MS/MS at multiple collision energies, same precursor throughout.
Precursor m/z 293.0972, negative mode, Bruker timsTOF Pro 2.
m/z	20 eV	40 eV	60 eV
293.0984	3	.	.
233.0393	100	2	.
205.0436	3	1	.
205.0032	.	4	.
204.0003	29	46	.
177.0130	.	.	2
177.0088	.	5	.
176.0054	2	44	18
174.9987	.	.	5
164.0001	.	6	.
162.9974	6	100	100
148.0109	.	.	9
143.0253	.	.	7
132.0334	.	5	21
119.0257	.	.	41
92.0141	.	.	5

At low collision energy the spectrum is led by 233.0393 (C11H9N2O2S-); at high energy, 162.9974 (C7H3N2OS-) takes over.
Adduct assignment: [M-H]-
Assign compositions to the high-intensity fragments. 233.0393 C11H9N2O2S-, 204.0003 C9H4N2O2S-, 176.0054 C8H4N2OS-, 162.9974 C7H3N2OS-, 132.0334 C7H4N2O-
So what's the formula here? C14H18N2O3S
SMILES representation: O(C(=O)CSc1nc2ccc(OCC)cc2[nH]1)C(C)C
